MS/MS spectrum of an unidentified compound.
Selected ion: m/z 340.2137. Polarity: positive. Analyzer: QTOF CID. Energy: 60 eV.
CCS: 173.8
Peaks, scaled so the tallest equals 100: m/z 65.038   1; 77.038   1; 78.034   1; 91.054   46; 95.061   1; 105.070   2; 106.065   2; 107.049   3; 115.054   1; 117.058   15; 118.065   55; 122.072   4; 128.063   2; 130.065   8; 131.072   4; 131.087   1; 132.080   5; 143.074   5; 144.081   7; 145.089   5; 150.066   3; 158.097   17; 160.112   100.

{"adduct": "[M+H]+", "formula": "C19H25N5O", "smiles": "CN(Cc1ccccc1N1CCCC1)C(=O)C1CCc2nncn2C1"}
